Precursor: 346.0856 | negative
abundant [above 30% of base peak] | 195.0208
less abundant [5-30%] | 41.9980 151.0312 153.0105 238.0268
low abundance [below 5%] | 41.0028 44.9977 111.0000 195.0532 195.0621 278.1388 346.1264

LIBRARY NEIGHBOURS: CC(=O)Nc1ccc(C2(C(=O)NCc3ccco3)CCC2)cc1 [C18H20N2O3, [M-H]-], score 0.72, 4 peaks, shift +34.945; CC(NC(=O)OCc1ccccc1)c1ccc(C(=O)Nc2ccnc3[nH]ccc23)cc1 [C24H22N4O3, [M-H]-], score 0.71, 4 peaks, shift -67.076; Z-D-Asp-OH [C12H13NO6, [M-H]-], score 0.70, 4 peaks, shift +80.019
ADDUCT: [M-H]-
NEUTRAL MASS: 347.0924
FORMULA: C18H18ClNO4
PRECURSOR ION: C18H17ClNO4-
FRAGMENTS: 195.0208 C10H8ClO2-, 153.0105 C8H6ClO-, 41.9980 CNO-
DIAGNOSTIC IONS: 41.9980 = cyanate
SMILES: Clc1ccc(C(CNC(=O)OCc2ccccc2)CC(=O)O)cc1
INSTRUMENT: Orbitrap ID-X
COLLISION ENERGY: merged NCE 15/20/60
